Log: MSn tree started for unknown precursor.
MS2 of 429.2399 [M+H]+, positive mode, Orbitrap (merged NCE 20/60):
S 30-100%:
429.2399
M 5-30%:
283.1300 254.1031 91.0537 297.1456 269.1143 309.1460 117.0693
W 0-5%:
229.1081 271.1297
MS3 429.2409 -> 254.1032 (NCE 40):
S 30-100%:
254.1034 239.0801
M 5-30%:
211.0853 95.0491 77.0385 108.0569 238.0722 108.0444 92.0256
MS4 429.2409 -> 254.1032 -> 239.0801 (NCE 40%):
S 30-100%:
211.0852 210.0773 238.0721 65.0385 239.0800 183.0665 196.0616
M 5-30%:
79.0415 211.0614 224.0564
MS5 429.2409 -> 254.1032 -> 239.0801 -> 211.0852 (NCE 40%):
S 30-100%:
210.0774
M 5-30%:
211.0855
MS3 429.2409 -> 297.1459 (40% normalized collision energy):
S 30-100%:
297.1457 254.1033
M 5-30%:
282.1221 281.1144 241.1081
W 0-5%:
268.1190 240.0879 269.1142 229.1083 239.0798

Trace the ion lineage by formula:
C25H29N6O+ -(C12H17N)-> C13H12N5O+ -(CH3)-> C12H9N5O+ -(CO)-> C11H9N5+
C25H29N6O+ -(C10H12)-> C15H17N6O+
Q: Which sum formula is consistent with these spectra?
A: C25H28N6O
Q: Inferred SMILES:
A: COc1ccc(Nc2nc(N3CCC(Cc4ccccc4)CC3)nc3c2cnn3C)cc1
